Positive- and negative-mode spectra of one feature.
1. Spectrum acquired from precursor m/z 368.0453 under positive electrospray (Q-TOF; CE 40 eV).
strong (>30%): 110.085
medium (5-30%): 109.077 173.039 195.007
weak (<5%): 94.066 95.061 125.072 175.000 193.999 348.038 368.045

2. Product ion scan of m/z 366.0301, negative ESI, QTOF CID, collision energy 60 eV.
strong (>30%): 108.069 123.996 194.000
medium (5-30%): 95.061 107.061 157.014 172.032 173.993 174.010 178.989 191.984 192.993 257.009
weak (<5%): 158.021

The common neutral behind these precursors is 367.0380 from 368.0453 as [M+H]+; 367.0374 from 366.0301 as [M-H]-.
Formula: C13H13ClF3N3O2S
Fragments: from the [M-H]- precursor, 194.000 C7H4ClF3N-, 191.984 C7H2ClF3N-, 173.993 C7H3ClF2N-, 108.069 C6H8N2-, 107.061 C6H7N2-
Smiles: Cc1nn(C)c(C)c1S(=O)(=O)Nc1ccc(Cl)cc1C(F)(F)F
